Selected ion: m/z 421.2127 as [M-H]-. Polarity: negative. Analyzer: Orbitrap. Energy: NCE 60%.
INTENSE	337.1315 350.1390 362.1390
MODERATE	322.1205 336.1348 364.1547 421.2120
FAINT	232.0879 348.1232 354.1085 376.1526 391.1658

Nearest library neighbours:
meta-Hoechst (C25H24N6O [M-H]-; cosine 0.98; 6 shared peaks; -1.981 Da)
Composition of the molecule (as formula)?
C26H26N6
Double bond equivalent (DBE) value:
17
Elucidated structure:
Cc1ccc(-c2nc3ccc(-c4nc5ccc(N6CCN(C)CC6)cc5[nH]4)cc3[nH]2)cc1
